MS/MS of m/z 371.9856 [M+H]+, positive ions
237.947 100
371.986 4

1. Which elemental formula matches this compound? C9H11FIN3O4
2. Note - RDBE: 5
3. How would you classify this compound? Pyrimidine nucleosides / Pyrimidine 2-deoxyribonucleosides
4. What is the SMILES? OC1C(CO)OC(n2cc(I)c(N)nc2=O)C1F
5. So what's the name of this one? Fiacitabine
6. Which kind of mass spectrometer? Orbitrap ID-X
7. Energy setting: NCE 15%
